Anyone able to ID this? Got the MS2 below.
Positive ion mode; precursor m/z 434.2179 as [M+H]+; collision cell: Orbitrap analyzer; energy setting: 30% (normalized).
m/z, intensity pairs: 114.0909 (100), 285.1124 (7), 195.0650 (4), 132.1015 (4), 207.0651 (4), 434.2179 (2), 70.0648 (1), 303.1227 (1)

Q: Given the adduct [M+H]+, what is the neutral mass? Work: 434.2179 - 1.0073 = 433.2106 Da.
Q: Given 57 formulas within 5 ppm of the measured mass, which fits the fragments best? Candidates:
C16H31N7O5S -0.3 ppm, 100%
C23H31NO7 +1.3 ppm, 100%
C16H29ClFN9O2 -2.4 ppm, 99%
C17H33ClN7O2P -3.6 ppm, 99%
Parsimony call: C23H31NO7 (+1.3 ppm, RDBE 9) beats C16H31N7O5S, which covers the fragments equally but needs more heteroatom kinds.
Assign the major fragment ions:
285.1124 C17H17O4+, loss of C6H15NO3
207.0651 C11H11O4+, loss of C12H21NO3
195.0650 C10H11O4+, loss of C13H21NO3
132.1015 C6H14NO2+, loss of C17H18O5
114.0909 C6H12NO+, loss of C17H20O6
Superclass/class: Organoheterocyclic compounds > Isocoumarans > Isobenzofuranones
It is mycophenolate mofetil, C23H31NO7; SMILES string COc1c(C)c2c(c(O)c1CC=C(C)CCC(=O)OCCN1CCOCC1)C(=O)OC2.
